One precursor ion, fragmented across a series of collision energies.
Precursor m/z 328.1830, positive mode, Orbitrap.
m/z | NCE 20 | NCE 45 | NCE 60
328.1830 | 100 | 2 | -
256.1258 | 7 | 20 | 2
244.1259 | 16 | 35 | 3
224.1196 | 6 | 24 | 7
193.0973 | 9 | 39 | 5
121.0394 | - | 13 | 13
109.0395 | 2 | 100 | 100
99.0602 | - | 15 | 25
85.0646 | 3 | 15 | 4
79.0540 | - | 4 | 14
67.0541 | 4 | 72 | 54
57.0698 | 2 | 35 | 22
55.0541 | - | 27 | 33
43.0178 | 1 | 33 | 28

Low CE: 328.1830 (C16H24F2N3O2+) most intense. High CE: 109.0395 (C5H5N2O+) most intense.
Q: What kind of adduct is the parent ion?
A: [M+H]+
Q: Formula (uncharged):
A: C16H23F2N3O2
Q: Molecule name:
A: N-(4,4-difluorocyclohexyl)-5-methyl-1-(oxan-4-yl)-1H-pyrazole-4-carboxamide
Q: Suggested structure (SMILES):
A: Cc1c(C(=O)NC2CCC(F)(F)CC2)cnn1C1CCOCC1
